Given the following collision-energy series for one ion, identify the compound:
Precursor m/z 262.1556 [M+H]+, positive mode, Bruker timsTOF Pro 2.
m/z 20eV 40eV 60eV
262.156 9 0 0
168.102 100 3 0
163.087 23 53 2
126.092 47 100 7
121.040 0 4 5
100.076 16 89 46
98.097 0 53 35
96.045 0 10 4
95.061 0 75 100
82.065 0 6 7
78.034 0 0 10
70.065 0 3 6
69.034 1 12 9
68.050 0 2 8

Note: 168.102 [C9H14NO2+] is the top peak at low CE, replaced by 95.061 [C5H7N2+] once the energy is high.
Elemental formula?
C14H19N3O2
Output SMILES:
CC(CC(=O)Nc1cccnc1)N1CCCCC1=O
